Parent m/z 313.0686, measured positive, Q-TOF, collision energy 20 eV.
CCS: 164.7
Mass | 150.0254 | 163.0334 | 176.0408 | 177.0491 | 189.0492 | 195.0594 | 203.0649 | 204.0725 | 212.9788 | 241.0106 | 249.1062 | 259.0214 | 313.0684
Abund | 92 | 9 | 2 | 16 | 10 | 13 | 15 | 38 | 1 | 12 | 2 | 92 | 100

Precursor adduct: [M+H]+. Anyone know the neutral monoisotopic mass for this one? 312.0602. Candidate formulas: C10H9FN6O5 (-1.7 ppm), C13H16N2O3S2 (+3.5 ppm), C10H12ClF3N4O2 (+4.0 ppm), C9H14ClFN4O5 (-7.5 ppm), C13H10F6O2 (+9.1 ppm); 76 CHNOPSFCl formulas within 10 ppm. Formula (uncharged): C13H16N2O3S2. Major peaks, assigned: 259.0214 C9H11N2O3S2+; 241.0106 C9H9N2O2S2+; 150.0254 C7H6N2S+. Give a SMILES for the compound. O=S(=O)(CCOCC1CC1)Nc1nsc2ccccc12.
